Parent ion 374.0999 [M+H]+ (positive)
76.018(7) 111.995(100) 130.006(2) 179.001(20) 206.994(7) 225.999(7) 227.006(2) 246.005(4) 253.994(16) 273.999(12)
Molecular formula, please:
C15H15ClF3N5O
What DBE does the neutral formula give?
9
Elucidated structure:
NC1CCN(C(=O)c2cnn(-c3ncccc3Cl)c2C(F)(F)F)CC1
Instrument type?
Bruker timsTOF Pro 2
Collision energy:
60 eV
Collision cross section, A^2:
177.7
